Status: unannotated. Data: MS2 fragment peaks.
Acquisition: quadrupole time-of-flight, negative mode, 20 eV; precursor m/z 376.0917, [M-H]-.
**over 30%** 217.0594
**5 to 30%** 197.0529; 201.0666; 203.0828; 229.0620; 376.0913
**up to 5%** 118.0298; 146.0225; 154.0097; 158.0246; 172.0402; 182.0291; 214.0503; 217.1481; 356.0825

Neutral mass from [M-H]-: 376.0917 + 1.0073 = 377.0990 Da.
Of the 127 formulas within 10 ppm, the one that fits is C18H14F3N3O3 (+0.7 ppm, RDBE 12).
Here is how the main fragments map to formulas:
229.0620 C12H9N2O3-, loss of C6H4F3N
217.0594 C9H8F3N2O-, loss of C9H5NO2
203.0828 C11H11N2O2-, loss of C7H2F3NO
201.0666 C11H9N2O2-, loss of C7H4F3NO
197.0529 C9H7F2N2O-, loss of C9H6FNO2
146.0225 C6H3F3N-, loss of C12H10N2O3
118.0298 C7H4NO-, loss of C11H9F3N2O2
Annotated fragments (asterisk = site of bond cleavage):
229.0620 *C(=O)CN(C)C(=O)Cc1noc2ccccc12
217.0594 *N(C)CC(=O)Nc1ccc(F)c(F)c1F
203.0828 *CN(C)C(=O)Cc1noc2ccccc12
201.0666 *CN(C)C(=O)Cc1noc2ccccc12
Everything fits c12ccccc1onc2CC(=O)N(C)CC(=O)Nc1ccc(F)c(F)c1F, a C18H14F3N3O3 molecule.
